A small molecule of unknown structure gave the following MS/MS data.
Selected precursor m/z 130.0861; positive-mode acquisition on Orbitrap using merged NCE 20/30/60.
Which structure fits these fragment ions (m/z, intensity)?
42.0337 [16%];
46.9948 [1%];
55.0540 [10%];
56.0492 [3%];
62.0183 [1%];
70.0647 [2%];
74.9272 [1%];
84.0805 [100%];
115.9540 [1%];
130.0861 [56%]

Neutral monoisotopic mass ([M+H]+): 130.0861 - 1.0073 = 129.0788 Da
Only C6H11NO2 satisfies the 5 ppm criterion, deviating by -1.2 ppm (RDBE 2).
Observed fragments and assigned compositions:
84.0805 C5H10N+, loss of formic acid (or H2O + CO) (CH2O2)
56.0492 C3H6N+, loss of C3H6O2
55.0540 C4H7+, loss of glycine (C2H5NO2)
42.0337 C2H4N+, loss of C4H8O2
Fragmentation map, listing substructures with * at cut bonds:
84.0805 *CN1CCCC1
55.0540 *CCCC*
Structure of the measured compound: 2-(Pyrrolidin-1-yl)acetic acid, C6H11NO2, C1CCN(CC(=O)O)C1.
